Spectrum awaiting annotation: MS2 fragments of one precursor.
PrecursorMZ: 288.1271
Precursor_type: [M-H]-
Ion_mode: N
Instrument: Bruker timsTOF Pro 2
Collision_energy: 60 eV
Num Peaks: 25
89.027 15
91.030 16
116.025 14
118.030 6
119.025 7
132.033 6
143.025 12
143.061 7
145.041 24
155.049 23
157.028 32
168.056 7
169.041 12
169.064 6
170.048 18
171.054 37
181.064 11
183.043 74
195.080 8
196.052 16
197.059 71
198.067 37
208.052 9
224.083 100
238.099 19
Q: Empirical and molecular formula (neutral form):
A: C14H16FN5O
Q: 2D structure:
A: CC(C)C(=O)Nc1cc(-n2nnnc2C2CC2)ccc1F
Q: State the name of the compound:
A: N-[5-(5-cyclopropyl-1H-1,2,3,4-tetrazol-1-yl)-2-fluorophenyl]-2-methylpropanamide
